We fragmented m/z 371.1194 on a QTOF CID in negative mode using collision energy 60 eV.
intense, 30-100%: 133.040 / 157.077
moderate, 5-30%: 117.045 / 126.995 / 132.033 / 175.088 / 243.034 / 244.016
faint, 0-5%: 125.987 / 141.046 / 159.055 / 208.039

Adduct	[M-H]-
Neutral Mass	372.1241
Formula	C20H21ClN2O3
Fragments	157.077 C10H9N2-; 133.040 C7H5N2O-; 126.995 C6H4ClO-
Smiles	N1(C(=O)c2cc(Cl)ccc2OC(C)C)CC(C)C(=O)Nc2ccccc21
Name	5-[5-chloro-2-(propan-2-yloxy)benzoyl]-3-methyl-2,3,4,5-tetrahydro-1H-1,5-benzodiazepin-2-one
